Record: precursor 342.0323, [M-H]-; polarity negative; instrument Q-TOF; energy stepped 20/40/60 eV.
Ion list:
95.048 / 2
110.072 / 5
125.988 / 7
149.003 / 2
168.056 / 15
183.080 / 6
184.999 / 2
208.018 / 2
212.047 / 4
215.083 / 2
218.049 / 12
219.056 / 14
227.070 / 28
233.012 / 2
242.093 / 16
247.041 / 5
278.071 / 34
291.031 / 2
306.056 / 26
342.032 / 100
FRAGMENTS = 306.056 C13H12N3O4S-; 110.072 C5H8N3-
FORMULA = C13H14ClN3O4S
GROUPS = ester, methoxy, aniline nitrogen, sulfonamide, benzene ring, pyrazole, aryl chloride
SMILES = COC(=O)c1ccc(S(=O)(=O)Nc2cc(C)nn2C)c(Cl)c1
